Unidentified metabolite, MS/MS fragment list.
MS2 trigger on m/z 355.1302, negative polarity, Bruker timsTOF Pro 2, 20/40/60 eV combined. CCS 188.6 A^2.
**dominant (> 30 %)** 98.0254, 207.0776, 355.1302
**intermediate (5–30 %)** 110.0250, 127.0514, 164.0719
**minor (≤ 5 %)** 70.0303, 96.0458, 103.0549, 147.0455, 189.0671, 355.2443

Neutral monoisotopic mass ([M-H]-): 355.1302 + 1.0073 = 356.1375 Da
Filtering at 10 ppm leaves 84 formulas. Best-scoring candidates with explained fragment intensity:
C19H20N2O5 +0.7 ppm, 100%
C12H20N8O3S -1.2 ppm, 100%
C16H21FN2O6 -2.5 ppm, 100%
Fragment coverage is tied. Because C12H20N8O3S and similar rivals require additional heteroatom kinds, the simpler C19H20N2O5 is chosen (+0.7 ppm; RDBE 11).
Fragments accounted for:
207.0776 C10H11N2O3-, loss of C9H8O2
189.0671 C10H9N2O2-, loss of C9H10O3
164.0719 C9H10NO2-, loss of C10H9NO3
127.0514 C5H7N2O2-, loss of C14H12O3
110.0250 C5H4NO2-, loss of C14H15NO3
98.0254 C4H4NO2-, loss of C15H15NO3
70.0303 C3H4NO-, loss of C16H15NO4
This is 3-({1-[(furan-2-yl)methyl]-5-oxopyrrolidin-3-yl}formamido)-3-phenylpropanoic acid (C19H20N2O5): O=C(O)CC(NC(=O)C1CC(=O)N(Cc2ccco2)C1)c1ccccc1
